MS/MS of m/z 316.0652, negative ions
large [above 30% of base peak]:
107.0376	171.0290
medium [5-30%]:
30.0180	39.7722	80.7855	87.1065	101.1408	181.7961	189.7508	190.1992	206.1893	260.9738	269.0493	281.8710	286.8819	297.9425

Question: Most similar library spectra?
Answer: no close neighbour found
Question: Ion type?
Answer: [M-H]-
Question: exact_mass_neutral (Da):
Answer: 317.0722
Question: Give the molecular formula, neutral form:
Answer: C16H15NO4S
Question: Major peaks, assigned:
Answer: 269.0493 C15H11NO2S-, 107.0376 C6H5NO-
Question: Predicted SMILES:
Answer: COc1cc(NC(=O)C2CC2c2ccsc2)ccc1C(=O)O
Question: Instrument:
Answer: Bruker timsTOF Pro 2
Question: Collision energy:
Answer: 60 eV
Question: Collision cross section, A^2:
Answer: 197.4
